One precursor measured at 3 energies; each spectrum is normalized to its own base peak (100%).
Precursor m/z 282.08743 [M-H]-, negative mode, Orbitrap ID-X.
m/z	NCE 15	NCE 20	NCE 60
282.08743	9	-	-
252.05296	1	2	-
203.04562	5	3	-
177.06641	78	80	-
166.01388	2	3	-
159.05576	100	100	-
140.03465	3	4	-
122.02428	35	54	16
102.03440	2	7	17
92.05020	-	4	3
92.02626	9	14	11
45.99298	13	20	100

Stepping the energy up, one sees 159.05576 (C9H7N2O-) lose its lead to 45.99298 (NO2-).
{"fragments": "177.06641 C9H9N2O2-; 159.05576 C9H7N2O-; 122.02428 C6H4NO2-; 102.03440 C7H4N-; 45.99298 NO2-", "formula": "C15H13N3O3", "smiles": "CN1C(=O)c2ccccc2NC1c1ccc([N+](=O)[O-])cc1"}
